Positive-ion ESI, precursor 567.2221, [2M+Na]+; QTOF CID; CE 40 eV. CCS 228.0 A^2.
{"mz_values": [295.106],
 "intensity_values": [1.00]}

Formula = C15H16N2O3
Precursor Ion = C30H32N4NaO6+
Fragments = 295.106 C15H16N2NaO3+
